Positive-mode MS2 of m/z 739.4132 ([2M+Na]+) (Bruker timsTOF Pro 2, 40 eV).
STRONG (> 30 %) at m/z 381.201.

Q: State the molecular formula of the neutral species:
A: C18H26N6O2
